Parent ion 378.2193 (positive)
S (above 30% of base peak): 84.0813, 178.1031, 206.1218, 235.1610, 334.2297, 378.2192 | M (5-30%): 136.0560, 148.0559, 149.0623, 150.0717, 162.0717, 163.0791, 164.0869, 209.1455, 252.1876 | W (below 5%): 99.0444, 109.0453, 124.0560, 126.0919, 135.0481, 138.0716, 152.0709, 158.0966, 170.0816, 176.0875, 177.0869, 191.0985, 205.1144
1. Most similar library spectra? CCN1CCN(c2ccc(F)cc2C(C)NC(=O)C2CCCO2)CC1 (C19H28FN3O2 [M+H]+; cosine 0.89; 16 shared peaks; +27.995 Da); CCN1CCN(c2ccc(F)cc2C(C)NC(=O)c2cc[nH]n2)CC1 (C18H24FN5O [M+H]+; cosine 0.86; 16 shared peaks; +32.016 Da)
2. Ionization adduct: [M+H]+
3. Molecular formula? C20H28FN3O3
4. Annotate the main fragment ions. 334.2297 C19H29FN3O+; 235.1610 C14H20FN2+; 206.1218 C12H15FN2+; 178.1031 C11H13FN+; 84.0813 C5H10N+
5. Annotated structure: C1CC(C(=O)O)(C(=O)NC(C)c2cc(F)ccc2N2CCN(CC)CC2)C1
6. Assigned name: 1-({1-[2-(4-ethylpiperazin-1-yl)-5-fluorophenyl]ethyl}carbamoyl)cyclobutane-1-carboxylic acid
7. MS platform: Bruker timsTOF Pro 2
8. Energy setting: 20/40/60 eV combined
9. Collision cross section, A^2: 185.6
